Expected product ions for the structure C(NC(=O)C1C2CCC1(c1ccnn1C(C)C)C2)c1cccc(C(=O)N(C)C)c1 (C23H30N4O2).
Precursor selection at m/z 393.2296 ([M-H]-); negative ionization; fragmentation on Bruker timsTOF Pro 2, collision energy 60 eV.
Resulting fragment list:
dominant, over 30%: 93.0464	131.0606	147.0927
intermediate, 5 to 30%: 106.0534	121.0762	145.0779	146.0843	148.0751
CCS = 198.6
